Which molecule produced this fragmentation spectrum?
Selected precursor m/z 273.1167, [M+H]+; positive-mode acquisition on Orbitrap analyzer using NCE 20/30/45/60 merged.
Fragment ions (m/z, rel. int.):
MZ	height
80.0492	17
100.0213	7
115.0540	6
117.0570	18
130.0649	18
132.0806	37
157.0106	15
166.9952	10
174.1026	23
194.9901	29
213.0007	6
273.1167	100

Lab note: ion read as [M+H]+, so M = 273.1167 - 1.0073 = 272.1094 Da.
Got 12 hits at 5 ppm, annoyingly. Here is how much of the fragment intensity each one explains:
C14H16N4S -0.5 ppm, 81%
C12H18FN2O2P +1.6 ppm, 52%
C11H14F2N4O2 +3.5 ppm, 64%
C11H17FN4OS -4.7 ppm, 68%
Assigned: C14H16N4S; ppm error -0.5; rings + double bonds 9.
Key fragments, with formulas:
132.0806 C9H10N+, loss of C5H7N3S
130.0649 C9H8N+, loss of C5H9N3S
117.0570 C8H7N+, loss of C6H10N3S
115.0540 C9H7+, loss of C5H10N4S
80.0492 C5H6N+, loss of C9H11N3S
Structural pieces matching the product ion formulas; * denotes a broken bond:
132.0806 *CCCC(*)c1cccnc1
130.0649 *CCCC(*)c1cccnc1
117.0570 *CCC(*)c1cccnc1
80.0492 *c1cccnc1
Result: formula C14H16N4S, SMILES c1cncc(C2CCCN2c2nc(C3CC3)ns2)c1
